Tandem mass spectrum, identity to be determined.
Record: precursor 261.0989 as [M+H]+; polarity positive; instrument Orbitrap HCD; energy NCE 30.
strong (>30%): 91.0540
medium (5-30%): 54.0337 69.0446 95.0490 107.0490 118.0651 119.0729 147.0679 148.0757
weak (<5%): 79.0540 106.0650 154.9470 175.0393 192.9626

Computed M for [M+H]+: 261.0989 - 1.0073 = 260.0916
With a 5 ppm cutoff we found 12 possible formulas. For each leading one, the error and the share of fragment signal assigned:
C9H13FN4O4 -1.8 ppm, 96%
C12H12N4O3 +2.6 ppm, 96%
C10H17N2O4P -3.7 ppm, 94%
Tied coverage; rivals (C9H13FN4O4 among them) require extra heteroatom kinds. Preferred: C12H12N4O3, +2.6 ppm, RDBE 9.
Diagnostic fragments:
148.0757 C9H10NO+, loss of C3H3N3O2
147.0679 C9H9NO+, loss of C3H4N3O2
119.0729 C8H9N+, loss of C4H4N3O3
118.0651 C8H8N+, loss of C4H5N3O3
91.0540 C7H7+, loss of C5H6N4O3; benzyl/tropylium
69.0446 C3H5N2+, loss of C9H8N2O3
54.0337 C3H4N+, loss of C9H9N3O3
Fragment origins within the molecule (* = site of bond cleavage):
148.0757 *CC(=O)NCc1ccccc1
147.0679 *CC(=O)NCc1ccccc1
91.0540 *Cc1ccccc1
69.0446 *c1nccn1*
Compound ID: Benznidazole; molecular formula C12H12N4O3; SMILES O=C(Cn1ccnc1[N+](=O)[O-])NCc1ccccc1
